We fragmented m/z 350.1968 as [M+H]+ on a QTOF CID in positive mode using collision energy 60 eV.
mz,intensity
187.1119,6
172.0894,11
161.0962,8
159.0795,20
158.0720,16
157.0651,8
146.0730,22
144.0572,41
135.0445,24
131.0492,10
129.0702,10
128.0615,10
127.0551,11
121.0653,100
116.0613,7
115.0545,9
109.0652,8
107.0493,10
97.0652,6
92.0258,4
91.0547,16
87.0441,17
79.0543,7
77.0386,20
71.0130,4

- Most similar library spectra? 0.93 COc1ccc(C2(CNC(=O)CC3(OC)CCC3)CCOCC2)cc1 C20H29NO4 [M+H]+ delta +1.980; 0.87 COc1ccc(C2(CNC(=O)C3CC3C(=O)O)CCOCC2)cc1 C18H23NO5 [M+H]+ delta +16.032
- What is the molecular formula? C19H27NO5
- Give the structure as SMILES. C1CCOC(CC(=O)NCC2(c3ccc(OC)cc3)CCOCC2)O1
